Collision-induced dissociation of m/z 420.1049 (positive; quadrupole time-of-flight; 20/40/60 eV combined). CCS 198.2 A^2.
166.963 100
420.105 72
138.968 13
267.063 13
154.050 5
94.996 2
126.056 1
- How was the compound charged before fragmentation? [M+H]+
- Mass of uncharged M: 419.0973
- Deduce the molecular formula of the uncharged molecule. C19H21N3O4S2
- Does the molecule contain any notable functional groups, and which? amide, imide, pyrrolidine, thiophene
- What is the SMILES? CN(C(=O)c1cc2sccc2s1)C1CCN(C(=O)CCN2C(=O)CCC2=O)C1
